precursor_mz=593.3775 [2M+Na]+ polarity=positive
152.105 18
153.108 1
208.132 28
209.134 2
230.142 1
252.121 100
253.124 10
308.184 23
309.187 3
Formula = C15H27NO4
Fragments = 308.184 C15H27NNaO4+, 252.121 C11H19NNaO4+, 208.132 C10H19NNaO2+, 152.105 C7H15NNaO+
Rdbe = 3
Groups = ester; amide; methoxy; piperidine
Smiles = COC1CN(C(=O)C(C)C(=O)OC(C)(C)C)CCC1C
Instrument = Bruker timsTOF Pro 2
Collision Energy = 40 eV
Ccs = 242.7
